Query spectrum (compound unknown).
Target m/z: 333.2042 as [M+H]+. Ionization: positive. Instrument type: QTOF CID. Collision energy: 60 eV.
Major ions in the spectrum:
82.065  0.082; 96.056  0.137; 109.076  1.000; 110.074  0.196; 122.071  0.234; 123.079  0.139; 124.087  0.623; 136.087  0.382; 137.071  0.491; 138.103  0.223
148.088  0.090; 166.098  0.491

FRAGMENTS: 137.071 C7H9N2O+; 124.087 C6H10N3+; 109.076 C6H9N2+
FORMULA: C16H24N6O2
RDBE: 8
GROUPS: amide; pyrazole
SMILES: c1(C)n[nH]c(C2CCOC2CN(C)C(=O)Cc2cc(C)nn2C)n1
